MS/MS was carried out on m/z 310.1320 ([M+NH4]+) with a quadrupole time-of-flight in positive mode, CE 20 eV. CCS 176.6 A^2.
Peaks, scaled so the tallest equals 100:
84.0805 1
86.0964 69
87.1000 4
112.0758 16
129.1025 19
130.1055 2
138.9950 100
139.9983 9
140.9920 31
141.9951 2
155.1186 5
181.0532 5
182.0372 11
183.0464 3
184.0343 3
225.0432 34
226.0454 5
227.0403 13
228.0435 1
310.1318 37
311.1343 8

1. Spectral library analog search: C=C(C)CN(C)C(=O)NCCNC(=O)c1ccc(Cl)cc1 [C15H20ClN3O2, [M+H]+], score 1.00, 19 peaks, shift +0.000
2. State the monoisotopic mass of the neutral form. 292.0979
3. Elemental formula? C15H17ClN2O2
4. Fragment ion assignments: 182.0372 C9H9ClNO+; 138.9950 C7H4ClO+; 112.0758 C6H10NO+; 86.0964 C5H12N+
5. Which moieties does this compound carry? amide, nitrile, benzene ring, aryl chloride
6. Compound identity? N-(4-chloro-2-ethoxyphenyl)-1-cyanocyclopentane-1-carboxamide
7. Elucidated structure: CCOc1cc(Cl)ccc1NC(=O)C1(C#N)CCCC1
